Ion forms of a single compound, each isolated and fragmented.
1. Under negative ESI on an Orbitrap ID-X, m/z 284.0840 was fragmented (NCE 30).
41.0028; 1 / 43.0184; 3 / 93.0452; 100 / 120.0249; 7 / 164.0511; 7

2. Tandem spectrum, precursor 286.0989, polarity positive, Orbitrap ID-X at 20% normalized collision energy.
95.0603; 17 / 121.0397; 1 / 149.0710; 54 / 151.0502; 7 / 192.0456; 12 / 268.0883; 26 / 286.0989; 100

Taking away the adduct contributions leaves 285.0913 from 284.0840 as [M-H]-, 285.0916 from 286.0989 as [M+H]+.
1. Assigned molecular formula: C15H12FN3O2
2. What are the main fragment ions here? from the [M+H]+ precursor, 268.0883 C15H11FN3O+; 192.0456 C10H7FNO2+; 151.0502 C7H7N2O2+; 149.0710 C8H9N2O+; 95.0603 C5H7N2+
3. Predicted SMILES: O=C(Nc1cccnc1)C1CC(c2ccc(F)cc2)=NO1
